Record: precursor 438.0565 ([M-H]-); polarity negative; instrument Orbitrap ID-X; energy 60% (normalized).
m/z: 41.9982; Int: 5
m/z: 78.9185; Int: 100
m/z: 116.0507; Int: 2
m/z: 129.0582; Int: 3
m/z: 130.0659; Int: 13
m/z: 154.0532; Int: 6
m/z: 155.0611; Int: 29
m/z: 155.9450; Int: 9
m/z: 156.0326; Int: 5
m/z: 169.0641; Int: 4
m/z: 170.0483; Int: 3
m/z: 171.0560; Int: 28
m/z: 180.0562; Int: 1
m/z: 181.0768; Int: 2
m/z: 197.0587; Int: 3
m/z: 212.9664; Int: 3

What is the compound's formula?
C20H18BrN5O2
Formula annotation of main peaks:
155.9450 C5H3BrN-; 130.0659 C9H8N-; 78.9185 Br-
How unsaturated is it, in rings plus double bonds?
14
Groups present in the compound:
amide; benzene ring; pyridine; indole; aryl bromide
Report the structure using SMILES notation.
Cc1ccc2[nH]c(-c3nc(CCN(C)C(=O)c4cncc(Br)c4)no3)cc2c1
Identify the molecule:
5-BROMO-N-METHYL-N-{2-[5-(5-METHYL-1H-INDOL-2-YL)-1,2,4-OXADIAZOL-3-YL]ETHYL}PYRIDINE-3-CARBOXAMIDE
